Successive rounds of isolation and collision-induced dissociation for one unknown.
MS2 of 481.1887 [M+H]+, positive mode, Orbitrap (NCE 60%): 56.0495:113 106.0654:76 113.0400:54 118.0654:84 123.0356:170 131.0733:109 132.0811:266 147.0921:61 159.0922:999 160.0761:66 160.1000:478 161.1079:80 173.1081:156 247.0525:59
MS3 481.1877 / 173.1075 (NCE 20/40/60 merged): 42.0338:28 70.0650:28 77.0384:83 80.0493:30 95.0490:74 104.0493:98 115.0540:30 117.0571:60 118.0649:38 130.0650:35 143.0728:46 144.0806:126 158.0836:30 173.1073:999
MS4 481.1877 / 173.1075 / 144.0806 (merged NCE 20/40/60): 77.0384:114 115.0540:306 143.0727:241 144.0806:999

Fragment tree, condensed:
C25H26FN4O5+, minus C14H13FN2O5 gives C11H13N2+, minus CH3N gives C10H10N+
What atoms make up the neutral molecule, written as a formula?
C25H25FN4O5
Structure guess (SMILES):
CCOC(=O)c1nn(-c2ccc(F)cc2)c(=O)cc1OCC(=O)N1CCN(c2ccccc2)CC1
